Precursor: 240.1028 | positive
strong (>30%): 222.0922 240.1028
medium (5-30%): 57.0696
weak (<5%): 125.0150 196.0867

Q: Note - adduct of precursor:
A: [M+H]+
Q: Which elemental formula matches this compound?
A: C12H14FNO3
Q: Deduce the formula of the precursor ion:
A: C12H15FNO3+
Q: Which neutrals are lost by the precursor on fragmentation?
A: H2O (water) to 222.0922
Q: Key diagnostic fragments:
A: 57.0696 = butyl cation
Q: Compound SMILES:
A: CC(C)(C)C(=O)Nc1ccc(F)c(C(=O)O)c1
Q: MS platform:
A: Orbitrap ID-X
Q: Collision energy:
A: 20% (normalized)
